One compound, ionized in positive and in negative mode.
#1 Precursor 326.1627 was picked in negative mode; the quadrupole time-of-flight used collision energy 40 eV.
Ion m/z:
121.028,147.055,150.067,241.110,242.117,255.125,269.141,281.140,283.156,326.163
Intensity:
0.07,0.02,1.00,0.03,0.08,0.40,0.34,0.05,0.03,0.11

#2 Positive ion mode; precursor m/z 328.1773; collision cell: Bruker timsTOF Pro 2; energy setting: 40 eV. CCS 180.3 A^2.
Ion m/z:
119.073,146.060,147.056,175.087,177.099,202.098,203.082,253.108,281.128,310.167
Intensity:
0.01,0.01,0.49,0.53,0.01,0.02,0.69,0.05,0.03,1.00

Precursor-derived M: 327.1700 from 326.1627 as [M-H]-, 327.1700 from 328.1773 as [M+H]+.
Formula: C17H21N5O2
Fragments: from the [M+H]+ precursor, 310.167 C17H20N5O+, 253.108 C14H13N4O+, 203.082 C11H11N2O2+, 175.087 C10H11N2O+, 147.056 C8H7N2O+
Smiles: CCCc1cc(NC(=O)c2cccc(N3CCCNC3=O)c2)n[nH]1
